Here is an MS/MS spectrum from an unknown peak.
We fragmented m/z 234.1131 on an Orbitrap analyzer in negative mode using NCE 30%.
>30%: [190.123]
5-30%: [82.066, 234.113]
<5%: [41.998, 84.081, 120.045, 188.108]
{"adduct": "[M-H]-", "neutral_losses": "CO2 (carbon dioxide) to 190.123", "formula": "C13H17NO3", "smiles": "CC(C)CC(NC(=O)c1ccccc1)C(=O)O", "name": "Benzoyl-dl-leucine"}
